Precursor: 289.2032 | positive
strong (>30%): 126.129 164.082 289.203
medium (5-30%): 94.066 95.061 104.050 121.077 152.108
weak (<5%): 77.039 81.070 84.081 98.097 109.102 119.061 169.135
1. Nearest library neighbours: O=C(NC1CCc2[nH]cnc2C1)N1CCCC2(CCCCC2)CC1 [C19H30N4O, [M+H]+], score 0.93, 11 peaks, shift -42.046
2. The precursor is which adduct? [M+H]+
3. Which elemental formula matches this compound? C16H24N4O
4. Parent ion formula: C16H25N4O+
5. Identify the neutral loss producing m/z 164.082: C8H15N
6. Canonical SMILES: O=C(NC1CCc2[nH]cnc2C1)N1CCC2(CCC2)CC1
7. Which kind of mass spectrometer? Bruker timsTOF Pro 2
8. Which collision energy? stepped 20/40/60 eV
9. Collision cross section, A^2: 178.9
